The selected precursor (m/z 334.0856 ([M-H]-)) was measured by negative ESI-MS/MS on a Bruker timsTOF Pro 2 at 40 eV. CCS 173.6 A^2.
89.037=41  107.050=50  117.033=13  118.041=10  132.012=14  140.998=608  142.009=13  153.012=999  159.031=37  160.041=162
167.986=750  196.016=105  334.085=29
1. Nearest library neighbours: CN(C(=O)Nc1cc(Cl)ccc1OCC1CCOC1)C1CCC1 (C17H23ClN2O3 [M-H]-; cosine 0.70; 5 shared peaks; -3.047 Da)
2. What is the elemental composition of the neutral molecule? C17H18ClNO4
3. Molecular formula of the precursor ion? C17H17ClNO4-
4. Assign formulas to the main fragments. 196.016 C9H7ClNO2-; 167.986 C7H3ClNO2-; 160.041 C9H6NO2-
5. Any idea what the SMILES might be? COc1cccc(COC(C)C(=O)Nc2ccc(O)c(Cl)c2)c1
6. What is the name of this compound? N-(3-chloro-4-hydroxyphenyl)-2-[(3-methoxyphenyl)methoxy]propanamide
